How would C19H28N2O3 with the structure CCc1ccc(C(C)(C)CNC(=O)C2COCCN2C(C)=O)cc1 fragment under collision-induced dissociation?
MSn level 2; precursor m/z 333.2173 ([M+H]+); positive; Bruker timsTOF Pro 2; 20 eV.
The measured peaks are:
intense, above 30% of base peak: 128.071 [C6H10NO2+],156.066 [C7H10NO3+]
moderate, 5-30%: 86.060 [C4H8NO+]
faint, below 5%: 291.208 [C17H27N2O2+]
CCS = 174.7
